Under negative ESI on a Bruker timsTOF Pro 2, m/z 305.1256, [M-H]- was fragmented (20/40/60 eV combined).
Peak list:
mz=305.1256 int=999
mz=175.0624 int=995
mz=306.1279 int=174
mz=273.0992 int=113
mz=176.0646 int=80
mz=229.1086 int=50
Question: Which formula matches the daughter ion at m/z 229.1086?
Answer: C12H13N4O-
Question: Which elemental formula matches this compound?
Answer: C14H18N4O4
Question: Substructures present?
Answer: carboxylic acid, amide, methoxy, benzene ring
Question: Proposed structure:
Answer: COCC(C)(CC(=O)O)NC(=O)c1ccc2c(c1)nnn2C
Question: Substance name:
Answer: 4-methoxy-3-methyl-3-[(1-methyl-1H-1,2,3-benzotriazol-5-yl)formamido]butanoic acid
